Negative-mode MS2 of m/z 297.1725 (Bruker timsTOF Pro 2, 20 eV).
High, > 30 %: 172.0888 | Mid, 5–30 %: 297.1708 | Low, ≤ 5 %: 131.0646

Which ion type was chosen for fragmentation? [M-H]-
What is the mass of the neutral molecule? 298.1794
Candidate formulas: C9H24ClFN8 (+0.4 ppm), C17H22N4O (+1.4 ppm), C13H27FO6 (+2.0 ppm), C14H23FN4O2 (-2.4 ppm), C11H27ClN4O3 (+8.7 ppm); 18 CHNOPSFCl formulas within 10 ppm
Top-ranked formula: C17H22N4O
Interpreted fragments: 172.0888 C10H10N3-
Groups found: urea, benzene ring, pyrazole
Canonical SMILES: CCC1(NC(=O)Nc2cn(-c3ccccc3)nc2C)CCC1
